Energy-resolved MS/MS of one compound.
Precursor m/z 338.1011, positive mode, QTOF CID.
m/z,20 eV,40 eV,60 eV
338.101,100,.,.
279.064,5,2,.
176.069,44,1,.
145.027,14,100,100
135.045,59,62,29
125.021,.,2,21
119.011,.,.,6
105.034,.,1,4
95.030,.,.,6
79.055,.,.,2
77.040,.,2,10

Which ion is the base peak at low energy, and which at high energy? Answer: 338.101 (C17H15F3NO3+) and 145.027 (C7H4F3+), respectively.
Adduct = [M+H]+
Fragments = 176.069 C8H9F3N+; 145.027 C7H4F3+
Formula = C17H14F3NO3
Smiles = CN(Cc1cc(F)c(F)c(F)c1)C(=O)Cc1ccc2c(c1)OCO2
